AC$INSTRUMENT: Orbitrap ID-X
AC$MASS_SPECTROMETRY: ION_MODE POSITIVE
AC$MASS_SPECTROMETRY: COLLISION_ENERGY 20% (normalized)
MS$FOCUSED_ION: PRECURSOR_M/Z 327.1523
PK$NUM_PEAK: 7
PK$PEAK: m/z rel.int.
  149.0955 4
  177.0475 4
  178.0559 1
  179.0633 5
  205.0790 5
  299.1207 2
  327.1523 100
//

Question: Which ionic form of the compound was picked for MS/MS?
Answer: [M+H]+
Question: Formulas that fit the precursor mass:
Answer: C19H22N2OS (-0.8 ppm), C13H21F3N2O4 (-1.0 ppm), C11H24ClFN6S (-1.7 ppm), C13H25Cl2FN4 (+3.0 ppm); 18 CHNOPSFCl formulas within 5 ppm
Question: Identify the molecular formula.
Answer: C19H22N2OS
Question: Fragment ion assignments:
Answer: 205.0790 C11H13N2S+; 179.0633 C9H11N2S+; 177.0475 C9H9N2S+
Question: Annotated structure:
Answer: CCn1c(SCCOc2ccc(C)c(C)c2)nc2ccccc21
